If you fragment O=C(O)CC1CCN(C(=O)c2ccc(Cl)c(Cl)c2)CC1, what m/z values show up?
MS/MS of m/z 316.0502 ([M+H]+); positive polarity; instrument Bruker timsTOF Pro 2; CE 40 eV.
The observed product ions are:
1) 144.9611 | 21% (C6H3Cl2+)
2) 170.0718 | 11%
3) 172.9563 | 100% (C7H3Cl2O+)
4) 198.0664 | 4%
Ion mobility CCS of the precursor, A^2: 172.3
